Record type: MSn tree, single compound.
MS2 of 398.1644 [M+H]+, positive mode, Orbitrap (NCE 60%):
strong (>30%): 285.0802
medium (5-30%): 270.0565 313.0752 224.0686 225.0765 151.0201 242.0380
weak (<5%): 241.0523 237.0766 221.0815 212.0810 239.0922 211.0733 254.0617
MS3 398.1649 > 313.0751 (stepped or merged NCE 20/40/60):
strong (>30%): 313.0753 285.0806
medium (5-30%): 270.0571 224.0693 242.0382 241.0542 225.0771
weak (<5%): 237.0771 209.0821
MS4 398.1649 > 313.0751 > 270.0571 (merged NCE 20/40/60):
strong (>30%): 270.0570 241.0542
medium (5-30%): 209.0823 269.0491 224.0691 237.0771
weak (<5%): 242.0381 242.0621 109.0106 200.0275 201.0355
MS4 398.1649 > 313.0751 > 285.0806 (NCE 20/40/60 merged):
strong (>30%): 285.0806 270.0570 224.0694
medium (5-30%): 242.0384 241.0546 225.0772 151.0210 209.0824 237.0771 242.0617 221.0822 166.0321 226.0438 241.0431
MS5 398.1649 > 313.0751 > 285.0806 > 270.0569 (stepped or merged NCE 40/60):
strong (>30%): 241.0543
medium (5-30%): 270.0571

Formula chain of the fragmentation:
C20H24N5O2S+ -(C5H11N)-> C15H13N4O2S+ -(CO)-> C14H13N4OS+ -(CH3)-> C13H10N4OS+
FORMULA	C20H23N5O2S
SMILES	COc1ccccc1-n1ncc2c(C)nnc(SCC(=O)N3CCCCC3)c21
